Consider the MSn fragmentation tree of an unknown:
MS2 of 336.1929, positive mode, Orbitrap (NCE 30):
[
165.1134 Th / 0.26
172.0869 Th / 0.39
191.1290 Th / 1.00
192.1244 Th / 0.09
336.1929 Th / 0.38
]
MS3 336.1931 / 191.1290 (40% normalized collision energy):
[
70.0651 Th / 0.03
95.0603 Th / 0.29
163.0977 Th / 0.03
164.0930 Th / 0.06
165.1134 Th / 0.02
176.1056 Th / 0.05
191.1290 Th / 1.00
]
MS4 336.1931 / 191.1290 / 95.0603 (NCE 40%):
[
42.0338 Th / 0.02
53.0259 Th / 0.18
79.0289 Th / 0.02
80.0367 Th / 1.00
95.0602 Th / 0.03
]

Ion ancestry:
C18H22N7+, minus C8H7N3 gives C10H15N4+
Which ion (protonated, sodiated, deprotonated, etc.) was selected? [M+H]+
What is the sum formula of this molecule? C18H21N7
What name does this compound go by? N,N-dimethyl-6-[4-(quinazolin-4-yl)piperazin-1-yl]pyrimidin-4-amine
Canonical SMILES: CN(C)c1cc(N2CCN(c3ncnc4ccccc34)CC2)ncn1
